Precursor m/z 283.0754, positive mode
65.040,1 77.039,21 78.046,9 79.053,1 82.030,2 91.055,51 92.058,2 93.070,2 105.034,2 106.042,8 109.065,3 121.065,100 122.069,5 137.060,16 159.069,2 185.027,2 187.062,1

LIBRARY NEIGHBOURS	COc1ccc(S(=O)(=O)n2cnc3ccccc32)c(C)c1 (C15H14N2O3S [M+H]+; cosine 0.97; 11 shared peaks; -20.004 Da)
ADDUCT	[M+H]+
CANDIDATE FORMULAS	C12H14N2O4S (+2.5 ppm), C7H9F3N6O3 (-2.5 ppm), C11H16ClFO5 (+3.9 ppm), C11H17F2O2PS (+9.3 ppm), C16H6N6 (+9.7 ppm); 44 CHNOPSFCl formulas within 10 ppm
FORMULA	C12H14N2O4S
PRECURSOR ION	C12H15N2O4S+
GROUPS	methoxy, sulfonamide, benzene ring
SMILES	COc1ccc(S(=O)(=O)NCc2cocn2)c(C)c1
INSTRUMENT	Bruker timsTOF Pro 2
COLLISION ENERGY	40 eV
CCS	162.2
